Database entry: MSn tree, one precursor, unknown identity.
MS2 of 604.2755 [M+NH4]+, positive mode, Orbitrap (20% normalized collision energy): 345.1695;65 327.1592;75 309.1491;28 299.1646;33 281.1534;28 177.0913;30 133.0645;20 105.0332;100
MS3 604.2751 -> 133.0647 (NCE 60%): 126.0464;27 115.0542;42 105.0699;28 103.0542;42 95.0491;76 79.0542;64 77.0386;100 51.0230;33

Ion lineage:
C31H42NO11+ -(C22H33NO10)-> C9H9O+
- Assigned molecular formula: C31H38O11
- Elucidated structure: O=C(C)OC12COC1CC(O)C1(C)C(=O)C(OC(C)=O)C3=C(C)C(O)CC(O)(C(OC(=O)c4ccccc4)C21)C3(C)C
- Title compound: Baccatin III
